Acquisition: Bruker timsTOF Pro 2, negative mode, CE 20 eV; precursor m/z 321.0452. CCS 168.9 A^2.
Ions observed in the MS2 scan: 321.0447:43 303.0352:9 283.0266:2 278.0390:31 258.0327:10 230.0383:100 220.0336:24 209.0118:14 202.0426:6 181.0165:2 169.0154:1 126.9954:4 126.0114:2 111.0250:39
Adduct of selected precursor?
[M-H]-
What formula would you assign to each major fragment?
278.0390 C14H10ClFNO2-, 258.0327 C14H9ClNO2-, 230.0383 C13H9ClNO-, 209.0118 C9H6ClN2O2-, 111.0250 C6H4FO-
In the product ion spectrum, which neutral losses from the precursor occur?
CHNO (isocyanic acid) to 278.0390
Give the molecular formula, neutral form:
C15H12ClFN2O3
Inferred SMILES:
NC(=O)c1c(Cl)cccc1NC(=O)COc1ccccc1F
Putative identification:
2-chloro-6-[2-(2-fluorophenoxy)acetamido]benzamide
